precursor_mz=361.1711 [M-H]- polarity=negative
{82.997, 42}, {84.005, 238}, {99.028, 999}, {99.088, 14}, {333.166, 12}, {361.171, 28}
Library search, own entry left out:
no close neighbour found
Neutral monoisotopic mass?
362.1776
Candidate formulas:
C18H26N4O2S (+2.0 ppm), C19H27N2O3P (+6.8 ppm), C9H25F2N8O3P (+7.9 ppm), C14H30Cl2F2N4 (-8.8 ppm); 61 CHNOPSFCl formulas within 10 ppm
Candidate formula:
C18H26N4O2S
What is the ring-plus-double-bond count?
8
Candidate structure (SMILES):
CC(C)c1nnsc1C(=O)NC1CCN(C(=O)C23CCCC2C3)CC1
Instrument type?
Bruker timsTOF Pro 2
Collision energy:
stepped 20/40/60 eV
Collision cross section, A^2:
196.7
